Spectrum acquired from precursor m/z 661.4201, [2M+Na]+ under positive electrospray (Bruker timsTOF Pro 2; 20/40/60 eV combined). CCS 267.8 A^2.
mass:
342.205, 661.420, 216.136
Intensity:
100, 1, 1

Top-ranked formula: C19H29NO3
Assign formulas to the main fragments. 342.205 C19H29NNaO3+
Propose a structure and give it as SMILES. CCc1ccc(C2CC(C)CCN2C(=O)CC2(O)CCCC2)o1
